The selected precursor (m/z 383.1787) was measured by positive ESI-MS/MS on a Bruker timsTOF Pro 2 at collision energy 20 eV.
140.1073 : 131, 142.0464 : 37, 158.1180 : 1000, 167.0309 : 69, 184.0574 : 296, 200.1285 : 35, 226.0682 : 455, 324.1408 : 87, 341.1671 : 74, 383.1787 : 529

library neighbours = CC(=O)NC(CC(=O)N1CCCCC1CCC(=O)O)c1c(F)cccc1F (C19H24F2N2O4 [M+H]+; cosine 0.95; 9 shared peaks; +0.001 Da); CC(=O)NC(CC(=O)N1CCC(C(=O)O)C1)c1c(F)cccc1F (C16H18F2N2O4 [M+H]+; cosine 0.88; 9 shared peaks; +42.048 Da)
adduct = [M+H]+
candidate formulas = C17H29F2O5P (-1.7 ppm), C15H26N8S2 (-2.0 ppm), C19H24F2N2O4 (+2.6 ppm); 86 CHNOPSFCl formulas within 10 ppm
formula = C19H24F2N2O4
groups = carboxylic acid; amide; benzene ring; piperidine; aryl fluoride
smiles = C1CCN(C(=O)CC(NC(C)=O)c2c(F)cccc2F)CC1CCC(=O)O
